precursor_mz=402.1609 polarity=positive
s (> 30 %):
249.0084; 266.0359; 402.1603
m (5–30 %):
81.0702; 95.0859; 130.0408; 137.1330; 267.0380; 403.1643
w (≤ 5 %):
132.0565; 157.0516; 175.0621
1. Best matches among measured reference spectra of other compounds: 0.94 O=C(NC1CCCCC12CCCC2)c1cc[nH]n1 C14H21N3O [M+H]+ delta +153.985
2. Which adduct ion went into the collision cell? [M+H]+
3. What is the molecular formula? C19H23N5O3S
4. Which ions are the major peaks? 249.0084 C9H5N4O3S+; 157.0516 C8H5N4+; 137.1330 C10H17+; 95.0859 C7H11+; 81.0702 C6H9+
5. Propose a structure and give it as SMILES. O=C(NC1CCCCC12CCCC2)c1ccc2c(c1)S(=O)(=O)Nc1ncnn1-2
6. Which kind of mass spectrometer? Bruker timsTOF Pro 2
7. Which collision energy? 20/40/60 eV combined
8. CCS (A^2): 200.0
